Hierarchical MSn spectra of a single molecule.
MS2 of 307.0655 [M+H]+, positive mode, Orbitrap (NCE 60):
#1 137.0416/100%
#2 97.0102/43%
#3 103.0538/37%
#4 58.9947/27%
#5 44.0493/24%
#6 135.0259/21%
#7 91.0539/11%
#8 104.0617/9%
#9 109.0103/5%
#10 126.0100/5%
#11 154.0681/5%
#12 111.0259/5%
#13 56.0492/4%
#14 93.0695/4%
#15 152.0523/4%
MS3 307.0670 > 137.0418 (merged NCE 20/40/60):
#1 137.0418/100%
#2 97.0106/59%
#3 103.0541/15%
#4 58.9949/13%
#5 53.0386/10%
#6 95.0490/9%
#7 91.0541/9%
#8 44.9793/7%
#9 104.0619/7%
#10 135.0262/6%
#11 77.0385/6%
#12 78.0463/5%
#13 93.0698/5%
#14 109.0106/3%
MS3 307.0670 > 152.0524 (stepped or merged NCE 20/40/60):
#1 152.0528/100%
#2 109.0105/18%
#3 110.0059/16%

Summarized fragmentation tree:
C15H16ClN2OS+ -(C7H7ClN2O)-> C8H9S+
C15H16ClN2OS+ -(C7H6ClNO)-> C8H10NS+
1. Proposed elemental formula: C15H15ClN2OS
2. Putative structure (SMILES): O=C(Nc1cccc(Cl)c1)N1CCC(c2ccsc2)C1
3. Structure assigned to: N-(3-chlorophenyl)-3-(thiophen-3-yl)pyrrolidine-1-carboxamide
